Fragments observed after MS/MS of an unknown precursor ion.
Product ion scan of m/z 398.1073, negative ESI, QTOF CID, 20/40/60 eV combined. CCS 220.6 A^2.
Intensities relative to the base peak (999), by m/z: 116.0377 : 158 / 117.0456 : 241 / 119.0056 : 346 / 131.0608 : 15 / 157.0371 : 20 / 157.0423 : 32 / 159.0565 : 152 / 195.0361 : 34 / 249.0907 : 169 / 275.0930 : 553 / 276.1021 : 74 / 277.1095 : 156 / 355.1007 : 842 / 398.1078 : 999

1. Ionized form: [M-H]-
2. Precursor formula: C19H14F2N5O3-
3. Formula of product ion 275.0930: C16H11N4O-
4. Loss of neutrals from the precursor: CHNO (isocyanic acid) to 355.1007
5. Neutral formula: C19H15F2N5O3
6. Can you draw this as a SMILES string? NC(=O)N1CCc2ccc(NC(=O)c3ccc(-c4noc(C(F)F)n4)cc3)cc21
